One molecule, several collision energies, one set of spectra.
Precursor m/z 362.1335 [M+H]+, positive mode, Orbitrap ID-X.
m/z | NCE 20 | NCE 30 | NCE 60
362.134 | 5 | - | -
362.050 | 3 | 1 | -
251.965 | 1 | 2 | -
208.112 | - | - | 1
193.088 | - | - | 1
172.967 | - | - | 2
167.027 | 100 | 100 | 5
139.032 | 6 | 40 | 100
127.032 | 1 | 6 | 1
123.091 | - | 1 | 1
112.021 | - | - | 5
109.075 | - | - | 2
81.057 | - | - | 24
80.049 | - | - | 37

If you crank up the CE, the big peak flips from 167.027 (C7H7N2OS+) to 139.032 (C6H7N2S+).
1. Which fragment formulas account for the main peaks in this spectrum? 167.027 C7H7N2OS+, 139.032 C6H7N2S+
2. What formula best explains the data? C21H19N3OS
3. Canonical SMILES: Cc1ccnc(SCC(=O)N2c3ccccc3CCc3ccccc32)n1
